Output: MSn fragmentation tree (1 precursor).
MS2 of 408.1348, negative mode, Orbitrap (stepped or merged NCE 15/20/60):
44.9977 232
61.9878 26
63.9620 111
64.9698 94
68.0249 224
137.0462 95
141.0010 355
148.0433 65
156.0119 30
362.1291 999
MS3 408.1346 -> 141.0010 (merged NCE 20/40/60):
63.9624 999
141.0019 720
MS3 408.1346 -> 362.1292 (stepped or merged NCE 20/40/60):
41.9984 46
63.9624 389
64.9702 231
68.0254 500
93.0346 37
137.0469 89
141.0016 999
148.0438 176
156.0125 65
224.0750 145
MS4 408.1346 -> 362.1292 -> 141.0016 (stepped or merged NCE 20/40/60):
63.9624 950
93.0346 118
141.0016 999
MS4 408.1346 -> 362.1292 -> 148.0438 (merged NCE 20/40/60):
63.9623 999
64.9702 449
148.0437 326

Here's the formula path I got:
C17H22N5O5S- -(C11H17N5O3)-> C6H5O2S-
C17H22N5O5S- -(CH2O2)-> C16H20N5O3S- -(C10H15N5O)-> C6H5O2S-
C17H22N5O5S- -(CH2O2)-> C16H20N5O3S- -(C11H10N4O)-> C5H10NO2S-
{"adduct": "[M+HCOO]-", "formula": "C16H21N5O3S", "smiles": "O=C(NCCn1cncn1)c1ccccc1S(=O)(=O)N1CCCCC1"}
